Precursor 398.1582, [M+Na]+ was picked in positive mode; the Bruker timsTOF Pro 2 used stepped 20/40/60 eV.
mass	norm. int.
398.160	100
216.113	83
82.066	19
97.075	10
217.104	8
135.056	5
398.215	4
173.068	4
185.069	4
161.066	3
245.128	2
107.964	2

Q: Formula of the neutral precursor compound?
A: C21H21N5O2
Q: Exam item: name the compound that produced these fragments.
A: 2-(4-{[3-(4-methylphenyl)-1,2,4-oxadiazol-5-yl]methyl}piperazin-1-yl)-1,3-benzoxazole
Q: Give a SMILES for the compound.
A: Cc1ccc(-c2noc(CN3CCN(c4nc5ccccc5o4)CC3)n2)cc1
